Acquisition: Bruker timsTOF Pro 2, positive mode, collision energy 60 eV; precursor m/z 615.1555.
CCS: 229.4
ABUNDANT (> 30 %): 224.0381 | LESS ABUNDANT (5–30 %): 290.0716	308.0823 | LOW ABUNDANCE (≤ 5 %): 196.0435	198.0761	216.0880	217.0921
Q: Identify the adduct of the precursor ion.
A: [2M+H]+
Q: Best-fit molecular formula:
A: C12H13N5O3S
Q: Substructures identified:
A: amide, aniline nitrogen, sulfonamide, benzene ring
Q: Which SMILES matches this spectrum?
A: c1(C(=O)Nc2nnc[nH]2)cccc(N2CCCS2(=O)=O)c1
Q: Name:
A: 3-(1,1-dioxo-1lambda6,2-thiazolidin-2-yl)-N-(4H-1,2,4-triazol-3-yl)benzamide
